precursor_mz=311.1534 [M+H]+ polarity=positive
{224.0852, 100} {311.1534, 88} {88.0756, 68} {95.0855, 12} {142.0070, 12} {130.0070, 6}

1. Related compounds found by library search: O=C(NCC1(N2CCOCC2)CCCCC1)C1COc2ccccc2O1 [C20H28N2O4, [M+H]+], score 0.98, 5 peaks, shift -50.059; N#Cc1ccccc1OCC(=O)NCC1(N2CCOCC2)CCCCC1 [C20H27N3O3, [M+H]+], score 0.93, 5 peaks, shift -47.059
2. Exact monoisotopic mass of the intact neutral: 310.1463
3. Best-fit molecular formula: C14H22N4O2S
4. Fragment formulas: 224.0852 C10H14N3OS+, 95.0855 C7H11+, 88.0756 C4H10NO+
5. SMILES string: O=C(NCC1(N2CCOCC2)CCCCC1)c1cnsn1
6. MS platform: Orbitrap ID-X
7. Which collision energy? 20% (normalized)
